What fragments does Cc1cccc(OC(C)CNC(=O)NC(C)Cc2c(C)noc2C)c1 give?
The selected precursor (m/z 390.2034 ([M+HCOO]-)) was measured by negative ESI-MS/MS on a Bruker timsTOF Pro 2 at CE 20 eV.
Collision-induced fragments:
**+ (up to 5%)** 162.093 [C10H12NO-]
**++ (5 to 30%)** 390.204 236.140 [C12H18N3O2-] 344.185
**+++ (over 30%)** 107.050 [C7H7O-] 344.199 [C19H26N3O3-]
Collision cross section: 198.1
